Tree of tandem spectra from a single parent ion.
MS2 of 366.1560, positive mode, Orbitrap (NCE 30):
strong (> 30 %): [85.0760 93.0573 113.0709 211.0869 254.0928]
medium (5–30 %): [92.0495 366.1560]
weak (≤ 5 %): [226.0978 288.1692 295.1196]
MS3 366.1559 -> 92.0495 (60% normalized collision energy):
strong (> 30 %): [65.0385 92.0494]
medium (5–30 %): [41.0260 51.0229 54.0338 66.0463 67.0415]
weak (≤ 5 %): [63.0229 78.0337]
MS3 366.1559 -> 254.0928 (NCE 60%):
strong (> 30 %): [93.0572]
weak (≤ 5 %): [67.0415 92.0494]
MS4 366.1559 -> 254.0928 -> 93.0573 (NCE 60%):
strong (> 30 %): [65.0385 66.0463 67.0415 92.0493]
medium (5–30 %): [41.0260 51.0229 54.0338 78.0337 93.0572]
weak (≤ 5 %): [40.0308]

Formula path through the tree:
C19H20N5O3+ -(C13H14N4O3)-> C6H6N+
C19H20N5O3+ -(C5H8N2O)-> C14H12N3O2+ -(C8H5N2O2)-> C6H7N+
1. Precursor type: [M+H]+
2. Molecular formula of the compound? C19H19N5O3
3. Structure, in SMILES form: CN1CC(c2nc(-c3cccc(OCc4cccnc4)c3)no2)NCC1=O
